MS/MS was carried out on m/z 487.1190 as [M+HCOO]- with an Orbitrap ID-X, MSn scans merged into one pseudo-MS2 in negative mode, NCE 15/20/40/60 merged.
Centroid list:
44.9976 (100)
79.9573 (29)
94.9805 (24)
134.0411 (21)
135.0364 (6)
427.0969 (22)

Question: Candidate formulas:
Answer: C22H20ClFN4O3 (0.0 ppm), C28H20F2OS (+1.1 ppm), C12H27Cl2F2N6O3P (-4.4 ppm); 154 CHNOPSFCl formulas within 5 ppm
Question: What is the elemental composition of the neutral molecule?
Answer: C22H20ClFN4O3
Question: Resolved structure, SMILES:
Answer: COc1cc(=O)n(-c2ccc(F)cc2)nc1C(=O)N1CCN(c2cccc(Cl)c2)CC1
